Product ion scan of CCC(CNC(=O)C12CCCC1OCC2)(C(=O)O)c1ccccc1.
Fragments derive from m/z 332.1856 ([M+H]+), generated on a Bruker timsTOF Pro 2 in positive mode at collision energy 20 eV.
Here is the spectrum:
111.081,14 <C7H11O+>
139.076,28 <C8H11O2+>
148.113,9 <C10H14N+>
156.102,5 <C8H14NO2+>
168.102,9 <C9H14NO2+>
286.181,100 <C18H24NO2+>
314.176,55 <C19H24NO3+>
332.186,17 <C19H26NO4+>
CCS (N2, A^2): 173.8
